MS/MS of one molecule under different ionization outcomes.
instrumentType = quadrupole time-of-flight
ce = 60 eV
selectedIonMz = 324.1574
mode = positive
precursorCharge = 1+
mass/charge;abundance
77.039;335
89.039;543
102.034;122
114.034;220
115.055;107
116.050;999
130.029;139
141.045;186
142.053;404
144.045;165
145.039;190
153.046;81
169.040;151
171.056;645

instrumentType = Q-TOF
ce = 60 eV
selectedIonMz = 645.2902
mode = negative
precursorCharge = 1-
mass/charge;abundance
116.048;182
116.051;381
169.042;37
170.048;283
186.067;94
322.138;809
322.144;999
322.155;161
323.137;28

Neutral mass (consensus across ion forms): 323.1501 from 324.1574 as [M+H]+; 323.1487 from 645.2902 as [2M-H]-
{"formula": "C16H17N7O", "fragments": "from the [2M-H]- precursor, 322.144 C16H16N7O-; 186.067 C10H8N3O-; 169.042 C10H5N2O-", "smiles": "O=C(c1ccnn1-c1ccccc1)N1CCCC(c2nnn[nH]2)C1", "name": "1-(1-phenyl-1H-pyrazole-5-carbonyl)-3-(1H-1,2,3,4-tetrazol-5-yl)piperidine"}
